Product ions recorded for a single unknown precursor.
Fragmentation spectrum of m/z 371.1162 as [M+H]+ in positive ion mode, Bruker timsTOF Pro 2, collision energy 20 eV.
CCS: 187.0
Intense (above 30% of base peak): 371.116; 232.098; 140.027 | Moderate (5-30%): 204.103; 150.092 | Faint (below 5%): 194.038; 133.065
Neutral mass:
370.1084
Deduce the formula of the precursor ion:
C20H20ClN2O3+
Major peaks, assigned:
232.098 C13H14NO3+; 204.103 C12H14NO2+; 150.092 C9H12NO+; 140.027 C7H7ClN+
m/z 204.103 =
C12H14NO2+
Seeing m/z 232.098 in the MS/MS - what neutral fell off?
C7H6ClN
Formula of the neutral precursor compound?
C20H19ClN2O3
Rings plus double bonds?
12
Notes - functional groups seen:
amide; lactam; phenol; benzene ring; aryl chloride
Structure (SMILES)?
O=C(C1CC(=O)N(c2ccccc2Cl)C1)N1CCc2c(O)cccc2C1
